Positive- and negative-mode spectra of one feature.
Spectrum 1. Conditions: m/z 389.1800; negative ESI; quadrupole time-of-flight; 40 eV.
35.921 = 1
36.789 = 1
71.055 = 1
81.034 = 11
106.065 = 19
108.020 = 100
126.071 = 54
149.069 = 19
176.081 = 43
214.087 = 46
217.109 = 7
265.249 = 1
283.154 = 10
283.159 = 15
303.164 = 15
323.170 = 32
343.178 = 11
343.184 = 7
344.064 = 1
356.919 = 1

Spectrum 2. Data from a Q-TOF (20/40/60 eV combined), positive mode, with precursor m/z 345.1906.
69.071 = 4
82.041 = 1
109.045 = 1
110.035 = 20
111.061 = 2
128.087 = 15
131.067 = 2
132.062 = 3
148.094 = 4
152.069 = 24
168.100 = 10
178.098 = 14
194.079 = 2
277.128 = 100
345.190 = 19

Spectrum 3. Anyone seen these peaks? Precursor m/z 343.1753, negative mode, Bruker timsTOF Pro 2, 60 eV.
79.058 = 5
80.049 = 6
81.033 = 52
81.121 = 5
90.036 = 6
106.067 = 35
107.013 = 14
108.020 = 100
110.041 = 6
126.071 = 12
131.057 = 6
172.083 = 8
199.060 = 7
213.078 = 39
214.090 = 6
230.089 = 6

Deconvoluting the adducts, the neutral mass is 344.1818 from 389.1800 as [M+HCOO]-; 344.1833 from 345.1906 as [M+H]+; 344.1826 from 343.1753 as [M-H]-.
Formula	C16H23F3N4O
Fragments	from the [M+HCOO]- precursor, 176.081 C9H10N3O-, 126.071 C7H9FN-, 108.020 C4H2N3O-, 106.065 C7H8N-, 81.034 C5H5O-
Smiles	CC(C1CC1)n1cc(NC(=O)N2CCC(C(F)(F)F)C2(C)C)cn1
Name	N-[1-(1-cyclopropylethyl)-1H-pyrazol-4-yl]-2,2-dimethyl-3-(trifluoromethyl)pyrrolidine-1-carboxamide
